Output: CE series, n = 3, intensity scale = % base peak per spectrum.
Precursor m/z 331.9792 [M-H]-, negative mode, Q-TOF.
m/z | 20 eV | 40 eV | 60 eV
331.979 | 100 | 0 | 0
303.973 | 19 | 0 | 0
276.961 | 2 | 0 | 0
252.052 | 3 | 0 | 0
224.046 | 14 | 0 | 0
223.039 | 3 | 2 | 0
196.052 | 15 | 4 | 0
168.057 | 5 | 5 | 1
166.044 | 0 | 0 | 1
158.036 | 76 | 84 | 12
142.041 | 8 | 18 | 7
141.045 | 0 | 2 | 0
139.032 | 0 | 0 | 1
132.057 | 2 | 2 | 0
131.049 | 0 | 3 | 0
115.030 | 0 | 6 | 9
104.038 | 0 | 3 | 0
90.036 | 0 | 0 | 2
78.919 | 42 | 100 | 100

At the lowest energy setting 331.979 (C12H7BrN5O2-) is the base peak; at the highest, 78.919 (Br-) is.
1. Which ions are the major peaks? 78.919 Br-
2. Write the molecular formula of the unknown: C12H8BrN5O2
3. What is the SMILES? O=C(Nc1cccc(-n2cnnn2)c1)c1ccc(Br)o1
